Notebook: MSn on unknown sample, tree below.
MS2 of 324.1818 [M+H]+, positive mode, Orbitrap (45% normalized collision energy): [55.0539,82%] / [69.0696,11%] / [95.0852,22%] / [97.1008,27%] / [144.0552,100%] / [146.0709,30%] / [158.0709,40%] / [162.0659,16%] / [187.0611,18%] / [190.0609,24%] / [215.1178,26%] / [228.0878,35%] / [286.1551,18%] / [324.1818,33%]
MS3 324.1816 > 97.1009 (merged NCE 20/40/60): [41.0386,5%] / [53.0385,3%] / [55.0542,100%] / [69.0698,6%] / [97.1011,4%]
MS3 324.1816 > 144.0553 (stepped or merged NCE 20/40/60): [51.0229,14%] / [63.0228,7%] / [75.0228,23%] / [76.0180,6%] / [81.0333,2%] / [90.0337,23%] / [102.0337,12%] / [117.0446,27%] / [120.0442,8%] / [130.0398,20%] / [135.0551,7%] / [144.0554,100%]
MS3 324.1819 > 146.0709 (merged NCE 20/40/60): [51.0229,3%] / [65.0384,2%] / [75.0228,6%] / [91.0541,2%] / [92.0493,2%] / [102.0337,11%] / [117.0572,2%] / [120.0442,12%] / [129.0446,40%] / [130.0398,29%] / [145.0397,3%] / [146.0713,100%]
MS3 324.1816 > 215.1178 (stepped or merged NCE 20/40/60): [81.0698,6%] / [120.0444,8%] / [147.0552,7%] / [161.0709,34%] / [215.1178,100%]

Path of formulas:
C18H22N5O+ -(C11H9N5O)-> C7H13+
C18H22N5O+ -(C10H16N2O)-> C8H6N3+
C18H22N5O+ -(C10H14N2O)-> C8H8N3+
formula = C18H21N5O
smiles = Cc1nnc(-c2nnc(NCC3CCCCC3)c3ccccc23)o1
name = N-(CYCLOHEXYLMETHYL)-4-(5-METHYL-1,3,4-OXADIAZOL-2-YL)PHTHALAZIN-1-AMINE
